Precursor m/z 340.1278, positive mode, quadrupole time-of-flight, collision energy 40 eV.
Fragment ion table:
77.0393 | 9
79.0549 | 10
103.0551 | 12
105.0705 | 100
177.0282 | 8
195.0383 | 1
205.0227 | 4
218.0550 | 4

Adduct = [M+H]+
Formula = C16H16F3N3O2
Smiles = CN(CCc1ccccc1)C(=O)c1ccc(OCC(F)(F)F)nn1
Name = N-methyl-N-(2-phenylethyl)-6-(2,2,2-trifluoroethoxy)pyridazine-3-carboxamide
